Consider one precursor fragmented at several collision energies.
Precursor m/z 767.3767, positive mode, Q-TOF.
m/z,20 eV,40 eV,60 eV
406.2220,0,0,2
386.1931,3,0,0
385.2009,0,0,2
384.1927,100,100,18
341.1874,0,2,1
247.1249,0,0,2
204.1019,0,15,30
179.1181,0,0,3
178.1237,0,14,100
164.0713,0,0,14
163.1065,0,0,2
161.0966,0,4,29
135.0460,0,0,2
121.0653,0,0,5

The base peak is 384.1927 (C21H26N3O4+) when the collision energy is low and 178.1237 (C11H16NO+) when it is high.
1. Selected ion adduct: [2M+H]+
2. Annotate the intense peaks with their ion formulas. 384.1927 C21H26N3O4+; 204.1019 C12H14NO2+; 178.1237 C11H16NO+; 164.0713 C9H10NO2+; 161.0966 C11H13O+
3. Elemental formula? C21H25N3O4
4. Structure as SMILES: c1cccc(C2CCN(C(=O)NCc3cccc(OCC(N)=O)c3)C2)c1OC
